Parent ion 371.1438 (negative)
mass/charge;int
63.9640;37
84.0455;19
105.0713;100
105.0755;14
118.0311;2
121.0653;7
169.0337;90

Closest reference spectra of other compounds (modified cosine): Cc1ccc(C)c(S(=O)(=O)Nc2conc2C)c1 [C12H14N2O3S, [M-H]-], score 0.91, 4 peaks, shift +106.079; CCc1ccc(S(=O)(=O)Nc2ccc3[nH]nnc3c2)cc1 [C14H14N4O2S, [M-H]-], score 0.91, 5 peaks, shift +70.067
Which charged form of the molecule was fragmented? [M-H]-
Possible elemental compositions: C10H20ClF3N10 (-0.6 ppm), C20H24N2O3S (+0.8 ppm), C10H22F6N6S (-5.4 ppm), C12H23ClF2N6O3 (+6.1 ppm), C17H26Cl2N4O (+7.3 ppm); 95 CHNOPSFCl formulas within 10 ppm
Suggest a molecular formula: C20H24N2O3S
Predicted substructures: lactam, sulfonamide, benzene ring
Q: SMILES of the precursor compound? Cc1ccc(C)c(S(=O)(=O)NC(CN2CCCC2=O)c2ccccc2)c1
MS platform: Bruker timsTOF Pro 2
Collision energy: 60 eV
Collision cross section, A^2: 186.5
